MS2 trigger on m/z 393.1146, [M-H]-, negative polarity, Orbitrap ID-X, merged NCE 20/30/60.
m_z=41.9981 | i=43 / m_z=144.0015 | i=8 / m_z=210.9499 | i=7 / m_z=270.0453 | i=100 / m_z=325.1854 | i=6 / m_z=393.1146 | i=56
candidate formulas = C12H24F2N2O8S (-0.7 ppm), C18H22F4O3S (-1.8 ppm), C18H20ClFN4O3 (+2.7 ppm), C11H22N8O4S2 (+3.4 ppm), C13H25F2O9P (+3.7 ppm); 86 CHNOPSFCl formulas within 5 ppm
formula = C18H20ClFN4O3
fragments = 270.0453 C11H10ClFN3O2-; 144.0015 C6H4ClFN-; 41.9981 CNO-
rdbe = 10
smiles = O=C(NC1CC(=O)N(C2CC2)C1)NC1CCN(c2ccc(F)c(Cl)c2)C1=O
